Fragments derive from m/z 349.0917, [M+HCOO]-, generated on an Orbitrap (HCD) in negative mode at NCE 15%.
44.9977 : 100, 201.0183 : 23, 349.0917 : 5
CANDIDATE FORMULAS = C16H16O6 (-3.9 ppm), C20H16OS (+4.3 ppm), C8H18ClFN4O5 (-4.9 ppm); 28 CHNOPSFCl formulas within 5 ppm
FORMULA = C16H16O6
PRECURSOR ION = C17H17O8-
CLASS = Phenylpropanoids and polyketides / Coumarins and derivatives
GROUPS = alcohol; benzene ring; furan
NAME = Oxypeucedanin
SMILES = CC(C)(O)C(O)COc1c2ccoc2cc2oc(=O)ccc12
REPORTED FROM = Prangos pabularia, Prangos latiloba, Prangos bucharica and 11 more
